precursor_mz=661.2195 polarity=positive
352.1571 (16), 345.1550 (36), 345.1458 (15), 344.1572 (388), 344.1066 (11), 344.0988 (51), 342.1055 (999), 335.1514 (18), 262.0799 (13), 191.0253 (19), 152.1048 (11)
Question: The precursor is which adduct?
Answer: [2M+Na]+
Question: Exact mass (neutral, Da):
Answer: 319.1155
Question: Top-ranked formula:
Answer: C16H18FN3OS
Question: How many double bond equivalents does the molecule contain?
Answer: 9
Question: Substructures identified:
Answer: urea; benzene ring; thiazole; aryl fluoride
Question: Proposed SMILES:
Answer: c12cc(F)ccc1CN(C(=O)NC(C)c1ncc(C)s1)CC2
Question: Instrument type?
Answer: Bruker timsTOF Pro 2
Question: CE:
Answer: 40 eV
Question: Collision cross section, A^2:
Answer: 248.9
